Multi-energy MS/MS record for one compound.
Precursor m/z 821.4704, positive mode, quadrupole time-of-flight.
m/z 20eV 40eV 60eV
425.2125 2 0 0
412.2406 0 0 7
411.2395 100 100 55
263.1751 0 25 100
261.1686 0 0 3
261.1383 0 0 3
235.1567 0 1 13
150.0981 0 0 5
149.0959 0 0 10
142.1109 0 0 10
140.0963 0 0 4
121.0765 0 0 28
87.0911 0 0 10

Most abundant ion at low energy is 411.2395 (C23H31N4O3+); at high energy it is 263.1751 (C15H23N2O2+).
adduct	[2M+H]+
fragments	411.2395 C23H31N4O3+, 263.1751 C15H23N2O2+, 235.1567 C12H19N4O+, 149.0959 C10H13O+, 121.0765 C7H9N2+
formula	C23H30N4O3
smiles	Cc1ccc(OC(C)C(=O)N2CCN(C(=O)C3CCc4[nH]ncc4C3)CC2)c(C)c1
